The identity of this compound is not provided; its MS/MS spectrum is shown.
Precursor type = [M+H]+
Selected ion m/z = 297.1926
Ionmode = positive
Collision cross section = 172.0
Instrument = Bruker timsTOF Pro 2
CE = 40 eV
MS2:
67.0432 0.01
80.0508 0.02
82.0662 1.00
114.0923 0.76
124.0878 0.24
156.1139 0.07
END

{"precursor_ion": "C14H25N4O3+", "formula": "C14H24N4O3", "groups": "amide, methoxy, tertiary amine, pyrrolidine, pyrazole", "smiles": "COCCc1cc(NC(=O)C2CC(OC)CN2C)n(C)n1"}
